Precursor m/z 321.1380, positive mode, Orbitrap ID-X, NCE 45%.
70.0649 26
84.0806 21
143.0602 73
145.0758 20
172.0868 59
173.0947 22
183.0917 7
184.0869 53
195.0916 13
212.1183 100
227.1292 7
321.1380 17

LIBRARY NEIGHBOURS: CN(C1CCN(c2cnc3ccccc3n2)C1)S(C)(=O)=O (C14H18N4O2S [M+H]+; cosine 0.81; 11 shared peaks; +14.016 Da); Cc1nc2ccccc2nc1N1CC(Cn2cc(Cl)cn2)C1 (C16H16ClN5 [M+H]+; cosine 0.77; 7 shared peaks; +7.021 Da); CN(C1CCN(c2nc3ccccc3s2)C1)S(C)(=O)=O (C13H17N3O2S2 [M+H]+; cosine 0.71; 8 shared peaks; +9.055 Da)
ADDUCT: [M+H]+
FORMULA: C15H20N4O2S
FRAGMENTS: 212.1183 C13H14N3+, 184.0869 C11H10N3+, 173.0947 C10H11N3+, 172.0868 C10H10N3+, 145.0758 C9H9N2+, 143.0602 C9H7N2+, 84.0806 C5H10N+, 70.0649 C4H8N+
DIAGNOSTIC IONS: 70.0649 = pyrrolinium (proline/pyrrolidine immonium)
NAME: N-methyl-N-[1-(3-methylquinoxalin-2-yl)pyrrolidin-3-yl]methanesulfonamide
SMILES: Cc1nc2ccccc2nc1N1CCC(N(C)S(C)(=O)=O)C1
